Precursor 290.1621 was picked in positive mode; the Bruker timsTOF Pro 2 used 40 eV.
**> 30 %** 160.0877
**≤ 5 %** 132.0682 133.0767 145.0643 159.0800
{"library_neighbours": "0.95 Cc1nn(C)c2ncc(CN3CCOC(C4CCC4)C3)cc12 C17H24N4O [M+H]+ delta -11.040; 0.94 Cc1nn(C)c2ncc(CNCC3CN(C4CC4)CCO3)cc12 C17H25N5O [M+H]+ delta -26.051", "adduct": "[M+H]+", "formula": "C14H19N5O2", "fragments": "160.0877 C9H10N3+", "name": "4-({1,3-dimethyl-1H-pyrazolo[3,4-b]pyridin-5-yl}methyl)morpholine-2-carboxamide", "smiles": "Cc1nn(C)c2ncc(CN3CCOC(C(N)=O)C3)cc12"}
